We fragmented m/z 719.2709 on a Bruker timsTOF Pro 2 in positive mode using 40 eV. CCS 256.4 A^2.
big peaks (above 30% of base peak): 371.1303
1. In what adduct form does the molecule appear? [2M+Na]+
2. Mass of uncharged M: 348.1398
3. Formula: C17H18F2N4O2
